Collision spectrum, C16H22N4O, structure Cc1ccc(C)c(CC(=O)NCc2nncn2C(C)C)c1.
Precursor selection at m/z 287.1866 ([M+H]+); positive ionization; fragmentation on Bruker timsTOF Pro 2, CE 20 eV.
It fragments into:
99.0675  0.31 (C3H7N4+)
119.0863  0.09 (C9H11+)
124.0876  0.02 (C6H10N3+)
141.1142  1.00 (C6H13N4+)
245.1404  0.12 (C13H17N4O+)
287.1870  0.41 (C16H23N4O+)
